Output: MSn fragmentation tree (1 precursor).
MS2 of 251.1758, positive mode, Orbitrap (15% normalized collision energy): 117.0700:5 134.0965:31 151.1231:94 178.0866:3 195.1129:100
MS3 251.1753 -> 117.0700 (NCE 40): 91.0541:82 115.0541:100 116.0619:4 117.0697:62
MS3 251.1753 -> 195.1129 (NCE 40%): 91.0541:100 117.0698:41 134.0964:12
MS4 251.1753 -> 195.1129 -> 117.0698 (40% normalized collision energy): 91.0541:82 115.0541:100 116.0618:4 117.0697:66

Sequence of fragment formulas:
C14H23N2O2+ -(C5H14N2O2)-> C9H9+
C14H23N2O2+ -(C4H8)-> C10H15N2O2+ -(CH6N2O2)-> C9H9+
adduct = [M+H]+
formula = C14H22N2O2
smiles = c1cccc(CC(CN)NC(=O)OC(C)(C)C)c1
